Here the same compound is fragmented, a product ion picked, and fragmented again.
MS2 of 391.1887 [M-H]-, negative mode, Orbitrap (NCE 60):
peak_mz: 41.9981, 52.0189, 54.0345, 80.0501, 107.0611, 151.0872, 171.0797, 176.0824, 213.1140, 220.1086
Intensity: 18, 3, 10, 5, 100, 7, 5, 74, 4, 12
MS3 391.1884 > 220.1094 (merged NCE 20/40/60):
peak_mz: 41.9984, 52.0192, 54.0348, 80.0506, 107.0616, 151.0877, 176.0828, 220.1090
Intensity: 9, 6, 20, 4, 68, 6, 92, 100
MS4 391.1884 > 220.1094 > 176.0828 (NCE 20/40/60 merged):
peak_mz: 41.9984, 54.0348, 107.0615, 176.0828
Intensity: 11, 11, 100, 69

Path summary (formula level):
C21H23N6O2- -(C10H9N3)-> C11H14N3O2- -(C2H4O)-> C9H10N3O-
{"formula": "C21H24N6O2", "smiles": "C1CN(C(=O)c2n[nH]c3c2CC(C)OC3C)Cc2nnc(Cc3ccccc3)n21"}
